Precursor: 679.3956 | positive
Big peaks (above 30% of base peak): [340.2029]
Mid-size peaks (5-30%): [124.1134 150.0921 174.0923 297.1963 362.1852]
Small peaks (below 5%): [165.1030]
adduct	[2M+H]+
formula	C20H25N3O2
precursor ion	C40H51N6O4+
fragments	340.2029 C20H26N3O2+; 297.1963 C19H25N2O+; 174.0923 C11H12NO+; 150.0921 C9H12NO+; 124.1134 C8H14N+
name	N-{[3-(2-oxopyrrolidin-1-yl)phenyl]methyl}-2,3,3a,4,7,7a-hexahydro-1H-isoindole-2-carboxamide
smiles	O=C(NCc1cccc(N2CCCC2=O)c1)N1CC2CC=CCC2C1
instrument	Bruker timsTOF Pro 2
collision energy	40 eV
ccs	255.1
